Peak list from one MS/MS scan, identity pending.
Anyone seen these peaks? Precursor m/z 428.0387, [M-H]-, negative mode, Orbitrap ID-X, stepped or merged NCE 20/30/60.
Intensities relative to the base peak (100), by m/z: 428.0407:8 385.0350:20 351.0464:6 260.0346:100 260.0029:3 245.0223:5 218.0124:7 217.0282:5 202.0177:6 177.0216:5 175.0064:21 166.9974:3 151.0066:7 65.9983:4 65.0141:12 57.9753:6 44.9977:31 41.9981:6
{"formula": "C19H13ClFN5O2S", "smiles": "NC(=O)C(Sc1nc2c(cnn2-c2cccc(Cl)c2)c(=O)[nH]1)c1ccc(F)cc1"}
